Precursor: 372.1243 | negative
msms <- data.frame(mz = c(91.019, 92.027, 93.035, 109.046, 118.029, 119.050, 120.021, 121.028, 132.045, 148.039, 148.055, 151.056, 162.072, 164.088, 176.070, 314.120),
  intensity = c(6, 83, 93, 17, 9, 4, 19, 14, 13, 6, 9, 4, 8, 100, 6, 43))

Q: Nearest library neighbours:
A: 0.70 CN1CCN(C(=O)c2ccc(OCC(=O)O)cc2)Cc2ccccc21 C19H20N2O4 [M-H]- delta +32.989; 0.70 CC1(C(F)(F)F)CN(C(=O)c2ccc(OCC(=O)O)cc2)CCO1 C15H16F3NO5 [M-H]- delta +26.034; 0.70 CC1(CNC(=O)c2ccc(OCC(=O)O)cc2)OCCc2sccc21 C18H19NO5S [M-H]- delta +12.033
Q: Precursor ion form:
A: [M-H]-
Q: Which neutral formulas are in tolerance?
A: C20H20FNO5 (-2.6 ppm), C10H21ClF5N5O2 (+3.2 ppm), C17H24ClNO6 (+6.3 ppm), C23H20ClN3 (-8.0 ppm); 93 CHNOPSFCl formulas within 10 ppm
Q: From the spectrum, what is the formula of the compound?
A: C20H20FNO5
Q: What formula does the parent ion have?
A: C20H19FNO5-
Q: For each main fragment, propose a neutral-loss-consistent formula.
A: 314.120 C18H17FNO3-, 164.088 C10H11FN-, 132.045 C8H6NO-, 121.028 C7H5O2-, 120.021 C7H4O2-, 109.046 C7H6F-, 93.035 C6H5O-, 92.027 C6H4O-
Q: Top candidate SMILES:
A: Cc1cc(C2CN(C(=O)c3ccc(OCC(=O)O)cc3)CCO2)ccc1F
Q: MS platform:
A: Bruker timsTOF Pro 2
Q: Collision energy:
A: 60 eV
Q: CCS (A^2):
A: 186.9
